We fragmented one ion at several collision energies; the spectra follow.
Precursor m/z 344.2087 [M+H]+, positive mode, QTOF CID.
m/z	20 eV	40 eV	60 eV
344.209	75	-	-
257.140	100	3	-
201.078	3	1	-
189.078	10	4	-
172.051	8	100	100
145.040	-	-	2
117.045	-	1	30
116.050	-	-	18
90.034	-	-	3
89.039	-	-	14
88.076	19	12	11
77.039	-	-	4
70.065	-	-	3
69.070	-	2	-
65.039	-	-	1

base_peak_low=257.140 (C14H17N4O+); base_peak_high=172.051 (C9H6N3O+)
Based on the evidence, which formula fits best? C18H25N5O2
Identify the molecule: N-[2-methyl-2-(morpholin-4-yl)butyl]-2-phenyl-2H-1,2,3-triazole-4-carboxamide
Structure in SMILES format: c1(-n2ncc(C(=O)NCC(C)(CC)N3CCOCC3)n2)ccccc1
